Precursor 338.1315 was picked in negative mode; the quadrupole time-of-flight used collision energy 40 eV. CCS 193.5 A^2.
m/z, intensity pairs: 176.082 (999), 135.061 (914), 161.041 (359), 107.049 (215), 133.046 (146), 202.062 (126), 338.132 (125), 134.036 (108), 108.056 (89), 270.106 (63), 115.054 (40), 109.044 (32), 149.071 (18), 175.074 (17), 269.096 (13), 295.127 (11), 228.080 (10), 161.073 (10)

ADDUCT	[M-H]-
NEUTRAL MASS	339.1383
PRECURSOR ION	C19H17FN3O2-
FRAGMENTS	202.062 C10H8N3O2-; 176.082 C9H10N3O-; 161.041 C10H6FO-; 135.061 C9H8F-; 133.046 C9H6F-
FORMULA	C19H18FN3O2
RDBE	12
SMILES	c1ccc(C2CC2C(=O)Nc2ccc(NC(=O)C3CC3)nc2)cc1F
NAME	N-(6-cyclopropaneamidopyridin-3-yl)-2-(3-fluorophenyl)cyclopropane-1-carboxamide
